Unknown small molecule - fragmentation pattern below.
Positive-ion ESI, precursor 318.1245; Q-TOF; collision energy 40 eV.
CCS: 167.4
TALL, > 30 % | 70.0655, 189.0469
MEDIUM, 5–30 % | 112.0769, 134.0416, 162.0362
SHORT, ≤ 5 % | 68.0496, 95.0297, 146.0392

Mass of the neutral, [M+H]+ basis: 318.1245 - 1.0073 = 317.1172 Da
Accurate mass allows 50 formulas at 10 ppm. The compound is C16H16FN3O3 (-1.1 ppm, 10 rings plus double bonds).
Which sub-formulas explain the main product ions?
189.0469 C10H6FN2O+, loss of C6H11NO2
112.0769 C6H10NO+, loss of C10H7FN2O2
70.0655 C4H8N+, loss of C12H9FN2O3; pyrrolinium (proline/pyrrolidine immonium)
Candidate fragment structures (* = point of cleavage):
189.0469 *C(=O)c1c[nH]nc1-c1ccc(F)cc1
112.0769 *C1CCN(C(C)=O)C1
70.0655 *C1CCN(*)C1
The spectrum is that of 1-acetylpyrrolidin-3-yl 3-(4-fluorophenyl)-1H-pyrazole-4-carboxylate, C16H16FN3O3, SMILES N1(C(C)=O)CCC(OC(=O)c2c[nH]nc2-c2ccc(F)cc2)C1.
FYI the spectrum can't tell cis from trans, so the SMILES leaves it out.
